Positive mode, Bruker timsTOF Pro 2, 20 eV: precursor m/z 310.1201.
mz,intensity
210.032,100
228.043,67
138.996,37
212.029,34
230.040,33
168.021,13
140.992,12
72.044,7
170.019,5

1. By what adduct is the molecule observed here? [M+H]+
2. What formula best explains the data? C16H20ClNO3
3. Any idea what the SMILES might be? O=C(CCNC(=O)c1ccc(Cl)cc1)OC1CCCCC1
